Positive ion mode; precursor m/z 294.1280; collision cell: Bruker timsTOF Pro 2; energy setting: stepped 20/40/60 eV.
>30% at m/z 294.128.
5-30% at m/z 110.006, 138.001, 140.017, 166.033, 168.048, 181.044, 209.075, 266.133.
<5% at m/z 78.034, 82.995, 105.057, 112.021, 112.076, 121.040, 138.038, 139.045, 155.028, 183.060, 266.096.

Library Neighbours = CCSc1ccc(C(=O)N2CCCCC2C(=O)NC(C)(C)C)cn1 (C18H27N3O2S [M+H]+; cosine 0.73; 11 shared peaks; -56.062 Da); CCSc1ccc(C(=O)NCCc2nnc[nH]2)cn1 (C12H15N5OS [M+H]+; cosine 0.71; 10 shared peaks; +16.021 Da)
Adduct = [M+H]+
Candidate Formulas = C12H13F2N7 (+2.3 ppm), C14H19N3O2S (+3.2 ppm), C10H19N3O7 (-5.4 ppm), C9H19F4N3OS (+7.6 ppm), C11H23N3O2S2 (-8.3 ppm); 28 CHNOPSFCl formulas within 10 ppm
Formula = C14H19N3O2S
Fragments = 266.133 C13H20N3OS+, 209.075 C10H13N2OS+, 181.044 C8H9N2OS+, 168.048 C8H10NOS+, 166.033 C8H8NOS+, 140.017 C6H6NOS+, 138.001 C6H4NOS+, 110.006 C5H4NS+
Smiles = CCSc1ccc(C(=O)N2CCNC(=O)C2(C)C)cn1
Name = 4-[6-(ethylsulfanyl)pyridine-3-carbonyl]-3,3-dimethylpiperazin-2-one
